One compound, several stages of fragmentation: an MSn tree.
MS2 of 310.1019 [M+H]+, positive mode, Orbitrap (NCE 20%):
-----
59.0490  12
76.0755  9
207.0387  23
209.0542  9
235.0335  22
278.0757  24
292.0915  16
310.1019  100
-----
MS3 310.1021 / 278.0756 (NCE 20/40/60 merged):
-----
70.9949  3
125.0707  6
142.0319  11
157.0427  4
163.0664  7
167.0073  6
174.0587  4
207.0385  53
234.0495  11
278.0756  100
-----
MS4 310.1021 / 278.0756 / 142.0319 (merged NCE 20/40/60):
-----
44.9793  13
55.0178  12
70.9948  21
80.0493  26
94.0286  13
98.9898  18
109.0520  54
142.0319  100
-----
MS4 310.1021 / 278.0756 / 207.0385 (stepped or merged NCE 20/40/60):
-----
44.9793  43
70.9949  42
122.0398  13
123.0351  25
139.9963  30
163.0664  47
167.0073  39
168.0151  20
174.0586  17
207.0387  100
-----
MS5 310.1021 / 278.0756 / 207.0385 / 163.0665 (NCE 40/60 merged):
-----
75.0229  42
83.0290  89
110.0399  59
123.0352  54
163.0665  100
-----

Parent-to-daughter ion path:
C14H17FN3O2S+, minus CH4O gives C13H13FN3OS+, minus C3H5NO gives C10H8FN2S+, minus CS gives C9H8FN2+
Formula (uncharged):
C14H16FN3O2S
Structural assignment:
COCCNC(=O)Cc1csc(Nc2ccc(F)cc2)n1
